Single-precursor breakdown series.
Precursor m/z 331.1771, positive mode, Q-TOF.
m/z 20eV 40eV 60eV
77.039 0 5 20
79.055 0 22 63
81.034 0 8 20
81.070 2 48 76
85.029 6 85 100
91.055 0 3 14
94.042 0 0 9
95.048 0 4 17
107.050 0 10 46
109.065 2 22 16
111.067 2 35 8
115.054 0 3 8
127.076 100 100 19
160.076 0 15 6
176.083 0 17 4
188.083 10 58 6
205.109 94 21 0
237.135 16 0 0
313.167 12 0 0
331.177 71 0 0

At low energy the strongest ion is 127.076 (C7H11O2+), but at high energy 85.029 (C4H5O2+) outgrows it.
Ion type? [M+H]+
Exercise: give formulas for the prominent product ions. 313.167 C17H21N4O2+, 237.135 C11H17N4O2+, 205.109 C10H13N4O+, 188.083 C10H10N3O+, 176.083 C9H10N3O+, 127.076 C7H11O2+, 111.067 C4H7N4+, 109.065 C7H9O+
Identify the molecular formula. C17H22N4O3
In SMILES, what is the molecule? O=C(CCC1CCCO1)NCc1nc(COc2ccccc2)n[nH]1
